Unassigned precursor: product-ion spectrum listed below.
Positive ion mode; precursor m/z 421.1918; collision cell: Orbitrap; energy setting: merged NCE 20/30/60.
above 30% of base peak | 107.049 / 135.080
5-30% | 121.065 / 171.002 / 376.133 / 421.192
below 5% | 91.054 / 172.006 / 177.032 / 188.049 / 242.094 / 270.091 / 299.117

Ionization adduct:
[M+H]+
Formula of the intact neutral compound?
C20H28N4O4S
What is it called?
N-[(4-ETHOXYPHENYL)METHYL]-1-[(1-ETHYL-1H-IMIDAZOL-4-YL)SULFONYL]PIPERIDINE-4-CARBOXAMIDE
Can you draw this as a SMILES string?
CCOc1ccc(CNC(=O)C2CCN(S(=O)(=O)c3cn(CC)cn3)CC2)cc1
